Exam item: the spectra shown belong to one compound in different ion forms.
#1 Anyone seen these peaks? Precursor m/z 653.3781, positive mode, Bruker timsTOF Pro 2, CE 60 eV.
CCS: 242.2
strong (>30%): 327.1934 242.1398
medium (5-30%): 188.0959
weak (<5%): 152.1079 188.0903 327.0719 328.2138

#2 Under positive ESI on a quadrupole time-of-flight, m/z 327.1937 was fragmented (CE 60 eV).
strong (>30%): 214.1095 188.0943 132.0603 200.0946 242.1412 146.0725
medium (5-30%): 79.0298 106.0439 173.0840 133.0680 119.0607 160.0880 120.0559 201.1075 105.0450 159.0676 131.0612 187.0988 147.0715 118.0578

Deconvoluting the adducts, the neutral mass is 326.1854 from 653.3781 as [2M+H]+, 326.1864 from 327.1937 as [M+H]+.
Chemical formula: C17H22N6O
Q: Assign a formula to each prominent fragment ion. from the [2M+H]+ precursor, 327.1934 C17H23N6O+, 242.1398 C13H16N5+, 152.1079 C9H14NO+
Top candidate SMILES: c1cn(-c2ccc(N3CCCC(N4CCCC4=O)C3)nn2)nc1C
